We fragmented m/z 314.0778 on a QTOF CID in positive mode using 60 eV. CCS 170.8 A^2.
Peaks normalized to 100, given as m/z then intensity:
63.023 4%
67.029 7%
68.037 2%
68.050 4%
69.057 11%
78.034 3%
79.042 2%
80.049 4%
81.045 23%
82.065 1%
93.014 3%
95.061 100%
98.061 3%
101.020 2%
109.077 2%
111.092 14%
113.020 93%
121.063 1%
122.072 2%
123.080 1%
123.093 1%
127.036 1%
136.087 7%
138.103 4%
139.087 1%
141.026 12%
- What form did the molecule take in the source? [M+H]+
- What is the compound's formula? C13H13F2N3O2S
- Output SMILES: c1(C)nc(CC)cc(NS(=O)(=O)c2ccc(F)c(F)c2)n1
